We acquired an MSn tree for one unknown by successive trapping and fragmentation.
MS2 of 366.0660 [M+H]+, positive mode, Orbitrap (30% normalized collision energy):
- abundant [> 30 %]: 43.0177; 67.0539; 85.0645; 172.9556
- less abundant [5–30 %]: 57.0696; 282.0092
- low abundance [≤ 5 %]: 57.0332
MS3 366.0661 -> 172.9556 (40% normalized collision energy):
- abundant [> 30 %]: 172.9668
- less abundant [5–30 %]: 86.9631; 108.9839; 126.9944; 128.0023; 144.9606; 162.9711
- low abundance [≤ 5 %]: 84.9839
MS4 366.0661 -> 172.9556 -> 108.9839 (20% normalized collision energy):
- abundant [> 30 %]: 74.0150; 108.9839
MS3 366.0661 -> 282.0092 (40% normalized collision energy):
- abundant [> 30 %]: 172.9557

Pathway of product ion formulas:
C18H18Cl2NO3+ -(C11H15NO2)-> C7H3Cl2O+ -(CHClO)-> C6H2Cl+
C18H18Cl2NO3+ -(C5H8O)-> C13H10Cl2NO2+
Formula: C18H17Cl2NO3
Smiles: O=C(Nc1ccccc1OCC1CCCO1)c1cc(Cl)cc(Cl)c1
Name: 3,5-dichloro-N-[2-(tetrahydro-2-furanylmethoxy)phenyl]benzamide
